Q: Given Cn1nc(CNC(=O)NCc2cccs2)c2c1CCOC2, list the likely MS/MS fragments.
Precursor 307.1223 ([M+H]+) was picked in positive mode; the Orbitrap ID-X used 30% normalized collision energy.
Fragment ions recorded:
"97.010","219"
"151.087","999"
"168.113","33"
"207.023","123"
